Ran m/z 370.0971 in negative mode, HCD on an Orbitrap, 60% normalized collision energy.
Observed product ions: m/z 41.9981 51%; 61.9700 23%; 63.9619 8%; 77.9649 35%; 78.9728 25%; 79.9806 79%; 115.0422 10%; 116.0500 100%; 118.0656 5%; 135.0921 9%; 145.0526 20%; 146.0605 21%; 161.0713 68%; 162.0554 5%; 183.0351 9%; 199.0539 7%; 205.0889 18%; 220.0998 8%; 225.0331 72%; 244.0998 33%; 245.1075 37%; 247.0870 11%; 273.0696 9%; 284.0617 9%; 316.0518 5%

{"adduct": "[M-H]-", "neutral_mass": "371.1052", "fragments": "225.0331 C9H9N2O3S-, 116.0500 C8H6N-, 79.9806 H2NO2S-", "diagnostic_ions": "41.9981 = cyanate", "formula": "C17H17N5O3S", "rdbe": "12", "smiles": "Cc1cc(S(N)(=O)=O)cc(NC(=O)c2cccc(-n3ccnn3)c2)c1C"}
